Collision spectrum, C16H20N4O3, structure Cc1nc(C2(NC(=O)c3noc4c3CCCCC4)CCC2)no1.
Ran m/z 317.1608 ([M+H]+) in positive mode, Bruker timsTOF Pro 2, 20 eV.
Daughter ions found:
30-100% | 137.0716 [C7H9N2O+]; 205.1342 [C12H17N2O+]; 233.1293 [C13H17N2O2+]; 317.1611 [C16H21N4O3+]
5-30% | 95.0609 [C5H7N2+]; 181.0978 [C9H13N2O2+]; 189.1390 [C12H17N2+]; 205.0976 [C11H13N2O2+]
Collision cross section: 177.3
